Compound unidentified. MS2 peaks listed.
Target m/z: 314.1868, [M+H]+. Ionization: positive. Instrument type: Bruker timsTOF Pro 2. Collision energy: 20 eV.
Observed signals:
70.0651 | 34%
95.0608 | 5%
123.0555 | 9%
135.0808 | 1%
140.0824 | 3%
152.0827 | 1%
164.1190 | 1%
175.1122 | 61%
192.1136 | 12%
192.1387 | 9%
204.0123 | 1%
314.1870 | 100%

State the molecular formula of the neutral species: C18H23N3O2. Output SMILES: C1CC(c2ccc(OC)c(C)c2)N(C(=O)Cc2cnn(C)c2)C1.
